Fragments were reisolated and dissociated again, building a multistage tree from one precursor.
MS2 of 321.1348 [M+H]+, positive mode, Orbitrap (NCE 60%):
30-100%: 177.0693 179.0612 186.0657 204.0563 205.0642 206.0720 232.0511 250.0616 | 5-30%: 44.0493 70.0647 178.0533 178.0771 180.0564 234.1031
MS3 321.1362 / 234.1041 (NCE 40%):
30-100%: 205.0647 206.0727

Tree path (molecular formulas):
C15H18FN4O3+, minus C3H5NO2 gives C12H13FN3O+
FORMULA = C15H17FN4O3
CLASS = Organoheterocyclic compounds > Diazanaphthalenes > Naphthyridines
SMILES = O=C(O)c1cn(CC)c2nc(N3CCNCC3)c(F)cc2c1=O
NAME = enoxacin
